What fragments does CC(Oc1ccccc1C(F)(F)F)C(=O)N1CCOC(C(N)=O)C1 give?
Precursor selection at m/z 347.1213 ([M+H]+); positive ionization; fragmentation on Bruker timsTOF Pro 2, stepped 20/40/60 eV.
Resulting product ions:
# Dominant
299.1207 / 327.1156 / 86.0603 / 143.0308 / 149.0402 / 140.0709
# Intermediate
157.0972 / 112.0759 / 185.0926 / 259.1078 / 189.0525 / 131.0822 / 347.1210 / 95.0293 / 307.1097 / 262.0877
